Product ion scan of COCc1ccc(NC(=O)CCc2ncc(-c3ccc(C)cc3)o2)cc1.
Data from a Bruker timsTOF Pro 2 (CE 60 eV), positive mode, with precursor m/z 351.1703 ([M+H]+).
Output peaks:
172.0762 7 C11H10NO+
131.0861 4
119.0500 13 C8H7O+
117.0703 100
115.0548 24
91.0548 16 C7H7+
89.0393 3 C7H5+
